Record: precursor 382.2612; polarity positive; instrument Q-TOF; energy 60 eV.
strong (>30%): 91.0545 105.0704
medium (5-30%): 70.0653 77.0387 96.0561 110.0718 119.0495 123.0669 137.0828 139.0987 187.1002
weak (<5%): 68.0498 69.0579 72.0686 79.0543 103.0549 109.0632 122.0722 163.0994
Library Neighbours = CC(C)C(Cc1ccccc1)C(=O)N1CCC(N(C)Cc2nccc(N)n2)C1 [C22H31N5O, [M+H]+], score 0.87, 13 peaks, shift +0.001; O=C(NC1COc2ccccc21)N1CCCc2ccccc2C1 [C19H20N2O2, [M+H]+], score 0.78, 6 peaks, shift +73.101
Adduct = [M+H]+
Neutral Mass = 381.2529
Candidate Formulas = C18H39NO5S (-2.5 ppm), C22H31N5O (+2.8 ppm), C14H35N7O3S (+4.5 ppm), C17H37FN3O3P (-4.5 ppm), C19H37F2NO2S (+6.9 ppm); 24 CHNOPSFCl formulas within 10 ppm
Formula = C22H31N5O
Smiles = CCC(C)C(C(=O)N1CCC(N(C)Cc2nccc(N)n2)C1)c1ccccc1
